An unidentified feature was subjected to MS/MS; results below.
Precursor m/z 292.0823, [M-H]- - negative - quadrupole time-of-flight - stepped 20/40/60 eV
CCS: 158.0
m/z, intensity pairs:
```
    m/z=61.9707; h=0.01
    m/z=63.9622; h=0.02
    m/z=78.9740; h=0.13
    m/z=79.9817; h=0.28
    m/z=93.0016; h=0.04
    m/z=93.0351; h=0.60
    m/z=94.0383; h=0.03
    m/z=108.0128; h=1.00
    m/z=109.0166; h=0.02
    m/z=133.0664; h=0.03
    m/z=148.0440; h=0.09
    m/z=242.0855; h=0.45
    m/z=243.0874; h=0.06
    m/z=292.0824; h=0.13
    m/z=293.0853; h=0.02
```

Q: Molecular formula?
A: C12H17F2NO3S
Q: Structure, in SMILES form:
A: c1ccc(C(CC)NS(=O)(=O)CC)c(OC(F)F)c1
